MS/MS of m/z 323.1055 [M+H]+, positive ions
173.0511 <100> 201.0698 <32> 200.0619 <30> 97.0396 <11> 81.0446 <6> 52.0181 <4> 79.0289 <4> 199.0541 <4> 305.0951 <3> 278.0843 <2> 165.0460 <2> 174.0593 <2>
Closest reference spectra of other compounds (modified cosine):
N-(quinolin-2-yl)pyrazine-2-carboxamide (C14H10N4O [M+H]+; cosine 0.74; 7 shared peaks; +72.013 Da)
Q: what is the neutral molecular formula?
C16H11FN6O
List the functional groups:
amide; benzene ring; aryl fluoride
Canonical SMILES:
O=C(NNc1nc2cc(F)ccc2n2cccc12)c1cnccn1
Instrument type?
Orbitrap ID-X
CE:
NCE 60%
